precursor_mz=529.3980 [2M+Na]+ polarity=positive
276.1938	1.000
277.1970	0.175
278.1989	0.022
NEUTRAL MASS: 253.2042
FORMULA: C15H27NO2
FRAGMENTS: 276.1938 C15H27NNaO2+
INSTRUMENT: Bruker timsTOF Pro 2
COLLISION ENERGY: 40 eV
CCS: 241.5
